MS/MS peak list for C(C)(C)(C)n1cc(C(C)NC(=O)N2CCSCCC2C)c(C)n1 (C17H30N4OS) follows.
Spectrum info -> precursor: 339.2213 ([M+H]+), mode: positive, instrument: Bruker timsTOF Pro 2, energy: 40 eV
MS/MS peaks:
m/e: 109.0765 132.0848 104.0168 158.0643 115.0581 116.0170 83.0613 152.0824 87.0269
Relative: 1.00 0.50 0.41 0.32 0.22 0.11 0.09 0.07 0.03
Ion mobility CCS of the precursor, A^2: 183.2
